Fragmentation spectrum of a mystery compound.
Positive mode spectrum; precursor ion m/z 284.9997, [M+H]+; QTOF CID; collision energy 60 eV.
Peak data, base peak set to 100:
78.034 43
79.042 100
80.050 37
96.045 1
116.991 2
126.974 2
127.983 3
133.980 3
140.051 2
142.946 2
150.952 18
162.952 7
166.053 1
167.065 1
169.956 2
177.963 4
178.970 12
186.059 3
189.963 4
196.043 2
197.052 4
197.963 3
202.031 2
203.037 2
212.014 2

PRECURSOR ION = C12H8Cl2FN2O+
FORMULA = C12H7Cl2FN2O
SMILES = N(C(=O)c1cccnc1)c1cc(Cl)c(Cl)cc1F
NAME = N-(4,5-dichloro-2-fluorophenyl)pyridine-3-carboxamide
